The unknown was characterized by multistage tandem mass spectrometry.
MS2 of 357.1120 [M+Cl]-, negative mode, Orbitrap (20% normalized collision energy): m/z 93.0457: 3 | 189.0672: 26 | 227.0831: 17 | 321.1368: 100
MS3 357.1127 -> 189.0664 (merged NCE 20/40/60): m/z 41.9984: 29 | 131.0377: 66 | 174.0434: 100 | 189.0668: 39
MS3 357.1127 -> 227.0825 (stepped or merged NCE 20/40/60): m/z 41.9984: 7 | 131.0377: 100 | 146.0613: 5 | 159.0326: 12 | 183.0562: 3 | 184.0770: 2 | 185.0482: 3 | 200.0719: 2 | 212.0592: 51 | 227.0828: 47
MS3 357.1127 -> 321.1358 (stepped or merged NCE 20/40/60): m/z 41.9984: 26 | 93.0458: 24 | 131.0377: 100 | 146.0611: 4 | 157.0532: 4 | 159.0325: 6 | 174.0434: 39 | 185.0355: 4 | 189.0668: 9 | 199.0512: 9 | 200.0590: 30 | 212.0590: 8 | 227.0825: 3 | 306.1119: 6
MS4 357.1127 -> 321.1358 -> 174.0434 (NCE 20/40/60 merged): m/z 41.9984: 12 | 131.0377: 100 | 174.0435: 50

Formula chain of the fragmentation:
C18H18ClN4O2- -(C8H9ClN2)-> C10H9N2O2-
C18H18ClN4O2- -(C5H7ClN2)-> C13H11N2O2-
C18H18ClN4O2- -(ClH)-> C18H17N4O2- -(C9H11N2)-> C9H6N2O2-
Formula	C18H18N4O2
Smiles	COc1ccc2cc(C(=O)NC3CN(c4ccccn4)C3)[nH]c2c1
